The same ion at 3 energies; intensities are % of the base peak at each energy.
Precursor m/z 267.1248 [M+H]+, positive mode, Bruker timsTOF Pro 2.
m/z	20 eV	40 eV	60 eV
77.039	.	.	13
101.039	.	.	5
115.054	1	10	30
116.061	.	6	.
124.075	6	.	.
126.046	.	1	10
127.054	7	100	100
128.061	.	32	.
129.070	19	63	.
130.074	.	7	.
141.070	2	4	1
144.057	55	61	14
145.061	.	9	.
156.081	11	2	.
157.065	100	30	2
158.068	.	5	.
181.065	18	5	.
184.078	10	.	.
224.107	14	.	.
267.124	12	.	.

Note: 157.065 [C11H9O+] is the top peak at low CE, replaced by 127.054 [C10H7+] once the energy is high.
FORMULA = C15H14N4O
SMILES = c1ccc2cc(OCc3nnnn3C3CC3)ccc2c1
